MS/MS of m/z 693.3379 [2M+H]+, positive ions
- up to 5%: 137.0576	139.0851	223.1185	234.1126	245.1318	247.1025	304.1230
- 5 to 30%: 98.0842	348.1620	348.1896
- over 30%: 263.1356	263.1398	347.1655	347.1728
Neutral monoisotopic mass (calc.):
346.1641
Molecular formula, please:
C17H22N4O4
Annotate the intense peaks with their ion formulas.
263.1398 C14H19N2O3+, 234.1126 C13H16NO3+, 223.1185 C10H15N4O2+, 139.0851 C7H11N2O+, 98.0842 C5H10N2+
Q: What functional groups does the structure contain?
amide, methoxy, tertiary amine, benzene ring, piperazine
In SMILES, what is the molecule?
N1(Cc2noc(C)n2)CCN(C(=O)COc2ccccc2OC)CC1
Instrument:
Bruker timsTOF Pro 2
Which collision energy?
40 eV
Collision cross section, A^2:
264.9
